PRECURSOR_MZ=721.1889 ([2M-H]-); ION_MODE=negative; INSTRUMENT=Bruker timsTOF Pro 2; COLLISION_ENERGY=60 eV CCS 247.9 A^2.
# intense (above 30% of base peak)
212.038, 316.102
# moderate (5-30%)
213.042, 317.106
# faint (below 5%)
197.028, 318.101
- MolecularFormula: C18H19NO5S
- Major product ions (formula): 316.102 C17H18NO3S-, 212.038 C9H10NO3S-
- Structure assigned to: 2-{2-[(2-methyl-2,3-dihydro-1-benzofuran-5-sulfonamido)methyl]phenyl}acetic acid
- Suggested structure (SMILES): c1(CC(=O)O)ccccc1CNS(=O)(=O)c1ccc2c(c1)CC(C)O2
